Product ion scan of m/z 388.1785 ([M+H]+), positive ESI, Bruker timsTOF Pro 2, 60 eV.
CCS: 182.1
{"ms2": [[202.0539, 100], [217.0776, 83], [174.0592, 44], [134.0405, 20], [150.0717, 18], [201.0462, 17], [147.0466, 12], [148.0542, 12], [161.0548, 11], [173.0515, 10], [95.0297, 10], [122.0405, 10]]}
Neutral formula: C19H22FN5O3. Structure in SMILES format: CCc1c(C(=O)N(C)Cc2nc(CCOC)no2)cnn1-c1ccc(F)cc1.
